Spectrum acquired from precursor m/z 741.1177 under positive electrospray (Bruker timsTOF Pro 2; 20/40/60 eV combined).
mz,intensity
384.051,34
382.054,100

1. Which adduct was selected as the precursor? [2M+Na]+
2. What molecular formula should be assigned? C18H12ClF2N3O
3. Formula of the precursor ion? C36H24Cl2F4N6NaO2+
